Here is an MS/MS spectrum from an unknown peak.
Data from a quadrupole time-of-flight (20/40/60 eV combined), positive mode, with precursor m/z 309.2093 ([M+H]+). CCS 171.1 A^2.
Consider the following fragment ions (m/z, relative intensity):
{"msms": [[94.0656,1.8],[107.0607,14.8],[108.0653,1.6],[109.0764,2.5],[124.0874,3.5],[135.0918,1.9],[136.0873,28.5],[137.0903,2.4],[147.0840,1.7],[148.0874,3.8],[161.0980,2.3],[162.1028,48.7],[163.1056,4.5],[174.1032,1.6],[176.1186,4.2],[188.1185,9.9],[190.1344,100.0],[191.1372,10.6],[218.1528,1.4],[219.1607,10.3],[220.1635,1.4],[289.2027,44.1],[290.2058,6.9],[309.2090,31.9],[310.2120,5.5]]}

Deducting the [M+H]+ adduct from the precursor gives 309.2093 - 1.0073 = 308.2020 Da.
Neutral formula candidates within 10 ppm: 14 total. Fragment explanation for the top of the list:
C16H25FN4O +2.5 ppm, 89%
C14H30FN2O2P -2.8 ppm, 88%
C15H30ClFN2O -3.4 ppm, 80%
C16H28N4S -4.7 ppm, 75%
Candidate C16H25FN4O preferred (+2.5 ppm, RDBE 6); candidates such as C14H30FN2O2P achieve the same coverage only with more heteroatom kinds.
Subformula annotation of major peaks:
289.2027 C16H25N4O+, loss of hydrogen fluoride (FH)
190.1344 C11H16N3+, loss of C5H10FNO
162.1028 C9H12N3+, loss of C7H14FNO
136.0873 C7H10N3+, loss of C9H16FNO
107.0607 C6H7N2+, loss of C10H19FN2O
Candidate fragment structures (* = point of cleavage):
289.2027 *C(C)(C)C(=O)N(C)C1CCCN(c2nc(C)cc(C)n2)C1
190.1344 *C1CCCN(c2nc(C)cc(C)n2)C1
107.0607 *c1nc(C)cc(C)n1
The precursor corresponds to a C16H25FN4O species with structure Cc1cc(C)nc(N2CCCC(N(C)C(=O)C(C)(C)F)C2)n1.
